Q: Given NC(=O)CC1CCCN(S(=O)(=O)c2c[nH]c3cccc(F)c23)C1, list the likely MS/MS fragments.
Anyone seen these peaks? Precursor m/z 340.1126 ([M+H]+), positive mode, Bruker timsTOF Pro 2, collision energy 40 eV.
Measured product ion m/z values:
108.0808	35
125.1074	113
126.0916	999
134.0400	86
150.0352	386
198.0023	57
